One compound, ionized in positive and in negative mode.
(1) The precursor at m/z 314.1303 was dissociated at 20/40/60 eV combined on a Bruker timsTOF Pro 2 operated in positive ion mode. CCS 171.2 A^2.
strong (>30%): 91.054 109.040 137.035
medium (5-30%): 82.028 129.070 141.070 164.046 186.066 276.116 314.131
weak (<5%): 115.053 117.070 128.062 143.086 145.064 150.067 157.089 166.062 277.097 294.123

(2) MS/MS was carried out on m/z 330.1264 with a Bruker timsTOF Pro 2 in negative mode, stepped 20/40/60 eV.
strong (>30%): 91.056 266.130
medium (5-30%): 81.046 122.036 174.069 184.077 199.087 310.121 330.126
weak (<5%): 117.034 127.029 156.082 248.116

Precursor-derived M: 331.1336 from 314.1303 as [M+H-H2O]+; 331.1337 from 330.1264 as [M-H]-.
Q: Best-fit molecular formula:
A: C17H18FN3O3
Q: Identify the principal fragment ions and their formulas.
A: from the [M+H-H2O]+ precursor, 164.046 C7H6N3O2+, 141.070 C11H9+, 137.035 C6H5N2O2+, 109.040 C5H5N2O+, 91.054 C7H7+
Q: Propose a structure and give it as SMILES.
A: Cn1ncc(C(=O)O)c1C(=O)N1CC(F)C(Cc2ccccc2)C1
